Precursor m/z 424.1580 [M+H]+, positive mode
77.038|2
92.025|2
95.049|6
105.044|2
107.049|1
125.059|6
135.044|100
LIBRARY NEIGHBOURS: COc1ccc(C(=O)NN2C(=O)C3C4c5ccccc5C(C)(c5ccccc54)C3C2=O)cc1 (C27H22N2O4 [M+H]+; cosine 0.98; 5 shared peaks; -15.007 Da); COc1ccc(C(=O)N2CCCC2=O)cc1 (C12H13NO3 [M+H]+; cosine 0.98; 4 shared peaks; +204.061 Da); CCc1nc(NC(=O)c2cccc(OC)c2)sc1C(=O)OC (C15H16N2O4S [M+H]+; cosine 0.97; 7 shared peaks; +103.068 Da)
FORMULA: C24H25NO4S
PRECURSOR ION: C24H26NO4S+
DIAGNOSTIC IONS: 135.044 = methylenedioxybenzyl or methoxybenzoyl
SMILES: COc1cc(C(CC(=O)c2ccc(OC)cc2)Sc2ccccc2N)ccc1OC
INSTRUMENT: Orbitrap ID-X
COLLISION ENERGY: NCE 60%
